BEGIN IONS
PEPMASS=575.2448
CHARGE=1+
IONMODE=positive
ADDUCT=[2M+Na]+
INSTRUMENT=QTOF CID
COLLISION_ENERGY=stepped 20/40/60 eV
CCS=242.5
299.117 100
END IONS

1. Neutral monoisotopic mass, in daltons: 276.1274
2. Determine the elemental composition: C15H17FN2O2
